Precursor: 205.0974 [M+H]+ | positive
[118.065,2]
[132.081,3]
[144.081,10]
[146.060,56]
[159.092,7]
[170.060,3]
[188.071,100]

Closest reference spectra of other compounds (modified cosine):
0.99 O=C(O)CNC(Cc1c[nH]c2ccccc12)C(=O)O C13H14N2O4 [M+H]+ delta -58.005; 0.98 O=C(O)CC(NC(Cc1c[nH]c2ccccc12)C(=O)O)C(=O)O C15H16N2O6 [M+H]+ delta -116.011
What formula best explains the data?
C11H12N2O2
What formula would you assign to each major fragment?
188.071 C11H10NO2+, 159.092 C10H11N2+, 144.081 C10H10N+
Substructures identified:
carboxylic acid; primary amine; benzene ring; indole
Report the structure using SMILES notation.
NC(Cc1c[nH]c2ccccc12)C(=O)O
Name:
tryptophan
MS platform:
Orbitrap ID-X
Collision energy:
NCE 20%
